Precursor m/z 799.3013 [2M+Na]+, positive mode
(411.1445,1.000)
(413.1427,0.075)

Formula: C21H25ClN2O3
Fragments: 411.1445 C21H25ClN2NaO3+
Instrument: Bruker timsTOF Pro 2
Collision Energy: stepped 20/40/60 eV
Ccs: 276.5
